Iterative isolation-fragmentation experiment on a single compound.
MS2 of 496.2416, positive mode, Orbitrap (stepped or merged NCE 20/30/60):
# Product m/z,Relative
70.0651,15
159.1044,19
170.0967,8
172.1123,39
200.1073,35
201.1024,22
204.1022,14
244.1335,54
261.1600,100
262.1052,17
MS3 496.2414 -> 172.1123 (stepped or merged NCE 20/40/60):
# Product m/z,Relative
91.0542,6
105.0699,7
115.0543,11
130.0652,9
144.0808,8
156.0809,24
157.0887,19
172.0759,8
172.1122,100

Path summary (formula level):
C25H33F3N3O4+ -(C13H19F3N2O4)-> C12H14N+
Adduct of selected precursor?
[M+H]+
Molecular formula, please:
C25H32F3N3O4
Annotation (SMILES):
CC(Cc1cc2c(c(C(N)=O)c1)N(CCCO)CC2)NCCOc1ccccc1OCC(F)(F)F
Molecule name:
Silodosin
